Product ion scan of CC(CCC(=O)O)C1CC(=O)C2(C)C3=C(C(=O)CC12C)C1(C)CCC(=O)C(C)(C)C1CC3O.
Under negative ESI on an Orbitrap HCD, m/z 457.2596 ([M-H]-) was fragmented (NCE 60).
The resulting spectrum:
59.0133 (11) 97.0653 (13) 107.0498 (4) 111.0446 (6) 135.0811 (3) 137.0967 (4) 149.0602 (100) 193.1230 (2) 205.1229 (4) 209.1178 (13) 233.1544 (3) 247.1337 (6) 285.1493 (4) 287.1650 (4) 301.1812 (3) 341.1760 (3)
